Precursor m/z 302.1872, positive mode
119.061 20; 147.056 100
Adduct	[M+H]+
Neutral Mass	301.1790
Formula	C17H23N3O2
Smiles	CC1CCC(N(C)C(=O)Cn2c(=O)[nH]c3ccccc32)CC1
Instrument	Bruker timsTOF Pro 2
Collision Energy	40 eV
Ccs	173.8
